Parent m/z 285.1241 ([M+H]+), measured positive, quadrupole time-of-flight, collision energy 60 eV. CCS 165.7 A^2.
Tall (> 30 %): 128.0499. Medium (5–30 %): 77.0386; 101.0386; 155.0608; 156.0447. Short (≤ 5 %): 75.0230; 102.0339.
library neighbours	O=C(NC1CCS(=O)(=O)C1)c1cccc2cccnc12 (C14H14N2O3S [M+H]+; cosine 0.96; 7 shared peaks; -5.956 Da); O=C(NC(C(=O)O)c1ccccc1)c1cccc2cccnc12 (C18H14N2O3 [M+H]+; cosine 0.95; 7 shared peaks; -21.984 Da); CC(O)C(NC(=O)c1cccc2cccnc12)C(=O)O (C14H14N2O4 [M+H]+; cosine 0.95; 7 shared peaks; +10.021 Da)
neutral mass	284.1161
formula	C16H16N2O3
precursor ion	C16H17N2O3+
diagnostic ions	77.0386 = phenyl
groups	carboxylic acid, amide, benzene ring, pyridine
smiles	O=C(NC1(C(=O)O)CCCC1)c1cccc2cccnc12
